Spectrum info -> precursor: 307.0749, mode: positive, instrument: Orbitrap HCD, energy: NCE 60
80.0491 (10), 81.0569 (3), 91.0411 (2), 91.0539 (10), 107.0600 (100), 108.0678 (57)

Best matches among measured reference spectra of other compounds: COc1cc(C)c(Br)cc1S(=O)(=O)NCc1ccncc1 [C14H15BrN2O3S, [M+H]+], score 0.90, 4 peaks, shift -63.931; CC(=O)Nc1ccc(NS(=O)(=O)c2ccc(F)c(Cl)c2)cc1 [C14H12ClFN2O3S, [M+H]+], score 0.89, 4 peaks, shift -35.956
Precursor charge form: [M+H]+
Molecular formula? C14H14N2O4S
Can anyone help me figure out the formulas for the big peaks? 108.0678 C6H8N2+, 107.0600 C6H7N2+, 91.0539 C7H7+
What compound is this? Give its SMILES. Nc1ccc(NS(=O)(=O)c2ccc3c(c2)OCCO3)cc1
